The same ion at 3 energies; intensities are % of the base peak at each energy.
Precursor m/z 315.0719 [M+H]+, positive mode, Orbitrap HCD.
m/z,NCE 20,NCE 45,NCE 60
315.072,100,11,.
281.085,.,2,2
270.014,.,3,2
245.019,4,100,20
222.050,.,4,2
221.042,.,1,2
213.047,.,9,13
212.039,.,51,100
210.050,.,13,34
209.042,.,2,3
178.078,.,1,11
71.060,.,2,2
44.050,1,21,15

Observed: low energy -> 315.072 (C17H16ClN2S+) base peak; high energy -> 212.039 (C14H9Cl+) base peak.
formula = C17H15ClN2S
smiles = Clc1ccc2c(c1)C(C1=NCCN1)c1ccccc1CS2
